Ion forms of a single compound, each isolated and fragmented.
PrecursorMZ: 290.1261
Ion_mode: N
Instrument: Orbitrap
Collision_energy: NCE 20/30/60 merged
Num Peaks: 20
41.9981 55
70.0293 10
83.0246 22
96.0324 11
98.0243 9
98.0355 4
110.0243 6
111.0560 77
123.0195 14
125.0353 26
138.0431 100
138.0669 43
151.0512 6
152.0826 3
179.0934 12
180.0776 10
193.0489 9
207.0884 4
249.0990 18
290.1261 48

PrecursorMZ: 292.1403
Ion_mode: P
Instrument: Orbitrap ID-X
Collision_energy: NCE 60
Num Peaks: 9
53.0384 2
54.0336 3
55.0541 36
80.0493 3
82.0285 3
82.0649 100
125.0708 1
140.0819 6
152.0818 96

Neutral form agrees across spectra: 291.1334 from 290.1261 as [M-H]-, 291.1330 from 292.1403 as [M+H]+.
Give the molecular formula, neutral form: C13H17N5O3
Q: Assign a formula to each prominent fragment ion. from the [M-H]- precursor, 249.0990 C11H13N4O3-, 138.0669 C6H8N3O-, 125.0353 C5H5N2O2-, 111.0560 C5H7N2O-, 41.9981 CNO-
2D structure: Cc1noc(C)c1NC(=O)Cn1nc2n(c1=O)CCCC2
